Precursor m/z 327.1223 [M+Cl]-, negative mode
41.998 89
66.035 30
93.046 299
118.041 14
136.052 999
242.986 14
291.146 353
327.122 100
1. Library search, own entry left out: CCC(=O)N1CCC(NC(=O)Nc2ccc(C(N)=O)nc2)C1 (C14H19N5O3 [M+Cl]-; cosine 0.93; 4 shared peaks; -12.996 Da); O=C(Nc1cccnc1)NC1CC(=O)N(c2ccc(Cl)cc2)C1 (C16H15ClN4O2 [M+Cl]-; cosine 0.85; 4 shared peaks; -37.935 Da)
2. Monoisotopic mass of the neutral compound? 292.1535
3. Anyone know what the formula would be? C14H20N4O3
4. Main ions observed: 291.146 C14H19N4O3-; 136.052 C6H6N3O-; 93.046 C5H5N2-; 41.998 CNO-
5. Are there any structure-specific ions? 41.998 = cyanate
6. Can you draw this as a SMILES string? CC1(C)CC(NC(=O)Nc2ccc(C(N)=O)nc2)CCO1
7. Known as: 5-{[(2,2-dimethyloxan-4-yl)carbamoyl]amino}pyridine-2-carboxamide
8. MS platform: Orbitrap ID-X, MSn scans merged into one pseudo-MS2
9. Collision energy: merged NCE 15/20/40/60
